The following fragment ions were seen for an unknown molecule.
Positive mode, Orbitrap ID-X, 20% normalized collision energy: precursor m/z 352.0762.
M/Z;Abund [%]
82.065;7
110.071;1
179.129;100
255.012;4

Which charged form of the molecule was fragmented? [M+H]+
Which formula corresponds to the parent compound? C14H18BrN5O
Translate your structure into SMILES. Cc1nnc(CN2CCC(Oc3ccncc3Br)C2)n1C
